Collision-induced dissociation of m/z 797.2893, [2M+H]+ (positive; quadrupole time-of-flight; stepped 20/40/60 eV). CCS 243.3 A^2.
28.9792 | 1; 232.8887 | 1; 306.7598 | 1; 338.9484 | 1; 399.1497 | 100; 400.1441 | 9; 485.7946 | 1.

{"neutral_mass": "398.1413", "formula": "C20H22N4O3S", "rdbe": "12"}
